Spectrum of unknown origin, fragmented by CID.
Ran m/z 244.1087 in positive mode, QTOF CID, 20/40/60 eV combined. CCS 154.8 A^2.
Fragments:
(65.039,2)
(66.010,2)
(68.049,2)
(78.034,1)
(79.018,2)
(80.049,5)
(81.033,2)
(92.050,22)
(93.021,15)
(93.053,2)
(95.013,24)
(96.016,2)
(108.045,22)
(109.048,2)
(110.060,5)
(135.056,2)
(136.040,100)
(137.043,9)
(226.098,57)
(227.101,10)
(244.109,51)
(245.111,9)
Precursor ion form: [M+H]+. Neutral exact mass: 243.1008. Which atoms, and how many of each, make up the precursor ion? C13H14N3O2+. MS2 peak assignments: 226.098 C13H12N3O+; 136.040 C7H6NO2+; 108.045 C6H6NO+. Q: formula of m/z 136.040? C7H6NO2+. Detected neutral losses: H2O (water) to 226.098. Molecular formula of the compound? C13H13N3O2. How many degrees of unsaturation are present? 9. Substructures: amide, methoxy, pyridine. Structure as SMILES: COc1ccc(C(=O)Nc2cc(C)ccn2)cn1.
